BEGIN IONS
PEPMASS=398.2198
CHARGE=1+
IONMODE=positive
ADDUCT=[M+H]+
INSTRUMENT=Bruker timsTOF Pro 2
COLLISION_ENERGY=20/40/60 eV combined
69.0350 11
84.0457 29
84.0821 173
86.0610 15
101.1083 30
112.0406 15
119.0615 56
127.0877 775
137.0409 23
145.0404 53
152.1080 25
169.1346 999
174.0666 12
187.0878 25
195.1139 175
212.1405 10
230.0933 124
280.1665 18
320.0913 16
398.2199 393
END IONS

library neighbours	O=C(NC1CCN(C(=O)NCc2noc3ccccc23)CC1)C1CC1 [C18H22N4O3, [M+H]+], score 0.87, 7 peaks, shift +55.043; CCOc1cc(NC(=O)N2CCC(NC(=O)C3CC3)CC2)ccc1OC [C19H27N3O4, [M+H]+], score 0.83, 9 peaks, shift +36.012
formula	C21H27N5O3
smiles	CC(CNC(=O)N1CCC(NC(=O)C2CC2)CC1)c1nc(-c2ccccc2)no1
